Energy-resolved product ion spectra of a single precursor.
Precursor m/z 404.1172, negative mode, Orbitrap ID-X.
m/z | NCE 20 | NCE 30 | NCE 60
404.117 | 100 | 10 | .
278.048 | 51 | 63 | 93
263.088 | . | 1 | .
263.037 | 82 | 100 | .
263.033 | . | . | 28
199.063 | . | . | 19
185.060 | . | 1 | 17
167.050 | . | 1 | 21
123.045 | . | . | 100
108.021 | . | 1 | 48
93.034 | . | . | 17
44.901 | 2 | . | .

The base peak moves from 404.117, C20H22NO6S-, at the lowest energy to 123.045, C7H7O2-, at the highest.
Determine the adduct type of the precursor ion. [M-H]-
From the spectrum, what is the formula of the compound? C20H23NO6S
Structure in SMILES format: COc1ccccc1Oc1ccc(S(=O)(=O)NC2(C(=O)O)CCCCC2)cc1
